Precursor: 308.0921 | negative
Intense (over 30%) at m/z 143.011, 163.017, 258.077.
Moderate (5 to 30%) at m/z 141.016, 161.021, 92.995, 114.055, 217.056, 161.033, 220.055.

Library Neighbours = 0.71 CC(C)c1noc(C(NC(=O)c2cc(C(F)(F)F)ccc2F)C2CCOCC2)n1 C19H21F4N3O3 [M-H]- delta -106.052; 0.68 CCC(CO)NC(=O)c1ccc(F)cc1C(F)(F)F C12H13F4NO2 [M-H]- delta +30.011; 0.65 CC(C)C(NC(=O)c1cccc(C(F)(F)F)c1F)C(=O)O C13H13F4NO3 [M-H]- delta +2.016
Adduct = [M-H]-
Neutral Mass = 309.0988
Formula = C13H15F4NO3
Fragments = 163.017 C7H3F4-; 143.011 C7H2F3-
Smiles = OCC(CC)(CO)NC(=O)c1cc(C(F)(F)F)ccc1F
Instrument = Bruker timsTOF Pro 2
Collision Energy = 40 eV
Ccs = 171.5
